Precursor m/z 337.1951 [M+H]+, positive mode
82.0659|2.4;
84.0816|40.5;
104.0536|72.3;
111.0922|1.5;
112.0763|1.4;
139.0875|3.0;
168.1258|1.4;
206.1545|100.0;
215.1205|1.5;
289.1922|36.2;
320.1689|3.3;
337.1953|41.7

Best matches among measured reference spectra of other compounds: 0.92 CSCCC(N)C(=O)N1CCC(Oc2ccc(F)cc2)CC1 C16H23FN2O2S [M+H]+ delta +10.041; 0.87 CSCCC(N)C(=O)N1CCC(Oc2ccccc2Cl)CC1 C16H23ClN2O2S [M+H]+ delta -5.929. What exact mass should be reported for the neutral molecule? 336.1871. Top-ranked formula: C18H28N2O2S. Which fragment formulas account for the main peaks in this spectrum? 320.1689 C18H26NO2S+; 289.1922 C17H25N2O2+; 206.1545 C13H20NO+; 104.0536 C4H10NS+; 84.0816 C5H10N+. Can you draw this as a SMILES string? CSCCC(N)C(=O)N1CCC(Oc2cc(C)ccc2C)CC1. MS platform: Bruker timsTOF Pro 2. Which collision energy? stepped 20/40/60 eV. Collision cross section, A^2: 191.9.
